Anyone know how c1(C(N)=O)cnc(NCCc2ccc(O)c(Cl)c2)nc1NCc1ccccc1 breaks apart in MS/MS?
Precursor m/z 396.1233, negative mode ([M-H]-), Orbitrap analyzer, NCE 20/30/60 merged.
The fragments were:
41.9981(23) / 44.0128(2) / 65.0140(4) / 92.0250(2) / 153.0110(3) / 182.0719(3) / 199.0984(4) / 224.0935(7) / 242.1038(55) / 353.1155(8) / 378.1106(6) / 396.1213(100)
